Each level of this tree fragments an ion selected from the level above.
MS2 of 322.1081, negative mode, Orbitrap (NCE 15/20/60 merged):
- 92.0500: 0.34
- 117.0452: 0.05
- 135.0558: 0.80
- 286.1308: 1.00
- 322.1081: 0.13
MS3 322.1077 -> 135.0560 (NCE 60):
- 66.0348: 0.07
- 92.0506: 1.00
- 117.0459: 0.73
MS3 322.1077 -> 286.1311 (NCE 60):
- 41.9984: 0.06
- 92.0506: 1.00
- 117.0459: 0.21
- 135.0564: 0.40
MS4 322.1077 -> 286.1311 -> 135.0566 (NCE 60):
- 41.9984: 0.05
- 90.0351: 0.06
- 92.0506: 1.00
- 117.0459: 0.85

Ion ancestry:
C14H17ClN5O2- -(C7H10ClN3O)-> C7H7N2O-
C14H17ClN5O2- -(ClH)-> C14H16N5O2- -(C7H9N3O)-> C7H7N2O-
1. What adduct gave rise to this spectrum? [M+Cl]-
2. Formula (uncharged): C14H17N5O2
3. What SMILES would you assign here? Cc1cc(CNC(=O)Nc2ccc(C(N)=O)cc2)n(C)n1
